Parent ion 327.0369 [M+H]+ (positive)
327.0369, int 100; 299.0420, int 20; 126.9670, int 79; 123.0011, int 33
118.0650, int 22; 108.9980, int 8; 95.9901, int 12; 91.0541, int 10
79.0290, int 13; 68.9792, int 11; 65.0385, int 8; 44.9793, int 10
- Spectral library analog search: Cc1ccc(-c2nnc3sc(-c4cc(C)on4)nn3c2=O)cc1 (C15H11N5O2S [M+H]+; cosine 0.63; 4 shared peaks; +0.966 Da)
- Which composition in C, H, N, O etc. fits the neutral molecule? C15H10N4OS2
- Give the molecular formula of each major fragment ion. 299.0420 C14H11N4S2+, 91.0541 C7H7+
- Give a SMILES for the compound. Cc1ccc(-c2nnc3sc(-c4cccs4)nn3c2=O)cc1
- Instrument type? Orbitrap ID-X, MSn scans merged into one pseudo-MS2
- CE: stepped or merged NCE 20/40/45/60
